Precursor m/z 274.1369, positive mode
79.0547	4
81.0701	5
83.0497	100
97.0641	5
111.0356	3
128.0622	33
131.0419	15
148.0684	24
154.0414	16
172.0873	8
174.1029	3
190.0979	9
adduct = [M+H]+
formula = C12H17F2N3O2
fragments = 154.0414 C6H5FN3O+, 148.0684 C5H8F2N3+, 131.0419 C5H5F2N2+, 128.0622 C5H7FN3+, 83.0497 C5H7O+
rdbe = 5
smiles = Cc1[nH]nc(C(F)F)c1NC(=O)CC1CCOCC1
instrument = Bruker timsTOF Pro 2
collision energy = 40 eV
ccs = 158.5
